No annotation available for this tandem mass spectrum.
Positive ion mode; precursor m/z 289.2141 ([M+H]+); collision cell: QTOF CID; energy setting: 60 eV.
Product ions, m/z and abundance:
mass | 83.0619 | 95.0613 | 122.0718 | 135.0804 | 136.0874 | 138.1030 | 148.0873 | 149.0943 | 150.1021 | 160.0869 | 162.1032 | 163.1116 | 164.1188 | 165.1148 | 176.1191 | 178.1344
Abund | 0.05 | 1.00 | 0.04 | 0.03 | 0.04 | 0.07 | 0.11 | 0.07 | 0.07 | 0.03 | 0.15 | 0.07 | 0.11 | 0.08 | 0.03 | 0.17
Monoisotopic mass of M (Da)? 288.2062. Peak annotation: 178.1344 C10H16N3+; 165.1148 C8H13N4+; 164.1188 C9H14N3+; 162.1032 C9H12N3+; 150.1021 C8H12N3+; 149.0943 C8H11N3+; 148.0873 C8H10N3+; 95.0613 C5H7N2+. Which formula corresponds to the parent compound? C15H24N6. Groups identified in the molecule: tertiary amine; piperidine; imidazole. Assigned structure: CC(C)c1nc(C2CCCCN2Cc2cncn2C)n[nH]1.
